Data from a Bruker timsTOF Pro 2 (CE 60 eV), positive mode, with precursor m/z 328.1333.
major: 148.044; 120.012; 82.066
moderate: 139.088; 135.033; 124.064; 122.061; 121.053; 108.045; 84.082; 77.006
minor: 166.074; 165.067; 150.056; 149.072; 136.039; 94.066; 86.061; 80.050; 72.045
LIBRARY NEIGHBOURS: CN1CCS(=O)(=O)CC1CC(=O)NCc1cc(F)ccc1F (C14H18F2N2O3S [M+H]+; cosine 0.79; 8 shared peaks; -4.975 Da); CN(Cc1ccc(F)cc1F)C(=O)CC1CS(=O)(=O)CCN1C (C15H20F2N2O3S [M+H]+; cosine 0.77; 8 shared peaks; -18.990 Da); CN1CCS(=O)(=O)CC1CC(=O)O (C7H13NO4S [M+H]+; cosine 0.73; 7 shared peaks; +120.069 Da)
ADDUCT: [M+H]+
FORMULA: C14H21N3O4S
GROUPS: amide, sulfone, methoxy, tertiary amine, pyridine
SMILES: COc1ccc(N(C)C(=O)CC2CS(=O)(=O)CCN2C)cn1
